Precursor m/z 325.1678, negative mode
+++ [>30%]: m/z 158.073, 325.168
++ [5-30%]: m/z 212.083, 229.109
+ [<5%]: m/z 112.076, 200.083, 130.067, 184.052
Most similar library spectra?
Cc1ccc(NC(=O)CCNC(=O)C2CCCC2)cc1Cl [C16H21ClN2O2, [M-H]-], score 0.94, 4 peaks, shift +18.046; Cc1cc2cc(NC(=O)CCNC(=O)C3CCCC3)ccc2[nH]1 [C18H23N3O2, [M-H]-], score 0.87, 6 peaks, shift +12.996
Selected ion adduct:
[M-H]-
What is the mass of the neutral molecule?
326.1743
Formulas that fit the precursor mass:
C18H22N4O2 (+2.5 ppm), C13H20F2N8 (-8.7 ppm), C12H27ClN4O4 (+9.2 ppm); 34 CHNOPSFCl formulas within 10 ppm
What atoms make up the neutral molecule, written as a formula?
C18H22N4O2
Which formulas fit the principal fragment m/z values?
229.109 C12H13N4O-, 212.083 C12H10N3O-, 158.073 C9H8N3-, 112.076 C6H10NO-
Structure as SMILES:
O=C(CCNC(=O)C1CCCC1)Nc1cccc(-c2ccn[nH]2)c1
Instrument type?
Bruker timsTOF Pro 2
Collision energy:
stepped 20/40/60 eV
CCS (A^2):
186.7
